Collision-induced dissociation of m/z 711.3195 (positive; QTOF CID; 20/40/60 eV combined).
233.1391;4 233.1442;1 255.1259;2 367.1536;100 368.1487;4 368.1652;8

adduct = [2M+Na]+
formula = C18H21FN4O2
precursor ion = C36H42F2N8NaO4+
smiles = O=C(Nc1ncccn1)C1CCN(CCOc2ccccc2F)CC1
